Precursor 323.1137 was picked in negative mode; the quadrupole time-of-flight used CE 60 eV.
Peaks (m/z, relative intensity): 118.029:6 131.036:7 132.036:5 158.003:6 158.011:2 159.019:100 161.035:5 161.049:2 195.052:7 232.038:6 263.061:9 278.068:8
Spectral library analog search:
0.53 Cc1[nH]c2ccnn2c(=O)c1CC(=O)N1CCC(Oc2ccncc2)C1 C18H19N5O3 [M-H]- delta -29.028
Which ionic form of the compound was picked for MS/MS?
[M-H]-
Formula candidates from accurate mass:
C12H16F4N4O2 (+0.1 ppm), C17H16N4O3 (-3.9 ppm), C11H22Cl2N6O (-6.9 ppm); 52 CHNOPSFCl formulas within 10 ppm
Give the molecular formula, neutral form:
C17H16N4O3
Main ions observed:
161.035 C8H5N2O2-, 159.019 C8H3N2O2-, 118.029 C7H4NO-
Inferred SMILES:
COc1cc(C#N)ccc1OCc1cc(-c2cnn(C)c2C)no1
